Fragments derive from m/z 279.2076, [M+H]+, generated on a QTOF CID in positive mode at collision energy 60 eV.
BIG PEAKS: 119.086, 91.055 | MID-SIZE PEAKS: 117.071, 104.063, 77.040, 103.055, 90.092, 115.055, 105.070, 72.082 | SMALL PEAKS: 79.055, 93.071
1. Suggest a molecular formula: C16H26N2O2
2. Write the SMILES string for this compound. CCN(CCO)C(=O)NC(C)Cc1ccc(C)cc1C
3. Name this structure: 1-[1-(2,4-dimethylphenyl)propan-2-yl]-3-ethyl-3-(2-hydroxyethyl)urea
